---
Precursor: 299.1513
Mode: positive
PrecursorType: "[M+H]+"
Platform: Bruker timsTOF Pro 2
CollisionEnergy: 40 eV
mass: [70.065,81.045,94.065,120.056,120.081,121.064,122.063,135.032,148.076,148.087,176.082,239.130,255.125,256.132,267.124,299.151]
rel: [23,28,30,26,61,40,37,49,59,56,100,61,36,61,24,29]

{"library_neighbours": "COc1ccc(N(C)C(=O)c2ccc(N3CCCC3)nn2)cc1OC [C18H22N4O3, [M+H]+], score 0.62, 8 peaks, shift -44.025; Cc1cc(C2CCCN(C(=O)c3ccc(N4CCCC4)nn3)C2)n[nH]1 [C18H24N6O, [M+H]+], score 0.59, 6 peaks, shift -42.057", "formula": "C16H18N4O2", "diagnostic_ions": "70.065 = pyrrolinium (proline/pyrrolidine immonium)", "smiles": "COc1ccccc1NC(=O)c1ccc(N2CCCC2)nn1"}
